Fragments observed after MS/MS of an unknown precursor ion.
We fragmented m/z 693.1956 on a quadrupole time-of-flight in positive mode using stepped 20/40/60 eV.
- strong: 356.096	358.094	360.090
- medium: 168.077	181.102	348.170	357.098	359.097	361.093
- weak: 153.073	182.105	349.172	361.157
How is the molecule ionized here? [2M+Na]+. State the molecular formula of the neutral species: C16H18ClN3O3. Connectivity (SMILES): n1oc(-c2ccc(O)c(Cl)c2)nc1CC(=O)NC1CCCCC1.
